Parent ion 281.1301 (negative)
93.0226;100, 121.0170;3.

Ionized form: [M-H]-
Molecular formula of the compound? C17H18N2O2
Write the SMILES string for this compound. C1CC(c2ccccc2)CCN1C(=O)c1ccc(O)nc1
Instrument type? Bruker timsTOF Pro 2
Energy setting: 60 eV
Collision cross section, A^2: 177.7
